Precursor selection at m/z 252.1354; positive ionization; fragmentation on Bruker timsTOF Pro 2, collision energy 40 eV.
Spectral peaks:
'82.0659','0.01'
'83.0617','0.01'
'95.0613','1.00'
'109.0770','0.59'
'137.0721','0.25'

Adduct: [M+H]+
Formula: C12H17N3O3
Smiles: Cn1ccc(CCC(=O)N2CCCC2C(=O)O)n1
